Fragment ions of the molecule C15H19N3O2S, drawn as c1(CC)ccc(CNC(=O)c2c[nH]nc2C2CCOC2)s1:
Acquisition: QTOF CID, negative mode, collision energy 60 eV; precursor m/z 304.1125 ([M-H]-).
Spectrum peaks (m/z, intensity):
<peaks>
107.061 [100]
137.074 [7]
148.054 [24]
</peaks>
Ion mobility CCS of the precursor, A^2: 193.0
